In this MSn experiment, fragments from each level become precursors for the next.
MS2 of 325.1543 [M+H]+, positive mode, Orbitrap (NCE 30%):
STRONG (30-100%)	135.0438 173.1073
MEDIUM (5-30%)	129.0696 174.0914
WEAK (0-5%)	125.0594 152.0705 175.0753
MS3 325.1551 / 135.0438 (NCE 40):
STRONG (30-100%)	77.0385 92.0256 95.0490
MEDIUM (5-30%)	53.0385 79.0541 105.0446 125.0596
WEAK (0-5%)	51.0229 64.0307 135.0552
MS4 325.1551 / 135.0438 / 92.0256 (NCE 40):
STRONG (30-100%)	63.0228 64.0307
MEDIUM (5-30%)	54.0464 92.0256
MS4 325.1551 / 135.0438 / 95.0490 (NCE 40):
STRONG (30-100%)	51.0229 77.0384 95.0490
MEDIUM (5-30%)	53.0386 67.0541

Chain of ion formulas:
C19H21N2O3+, minus C11H14N2O gives C8H7O2+, minus C2H3O gives C6H4O+
C19H21N2O3+, minus C11H14N2O gives C8H7O2+, minus C2O gives C6H7O+
Molecular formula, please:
C19H20N2O3
Inferred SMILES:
COc1cccc(C(=O)NC2CCC(=O)NC2c2ccccc2)c1
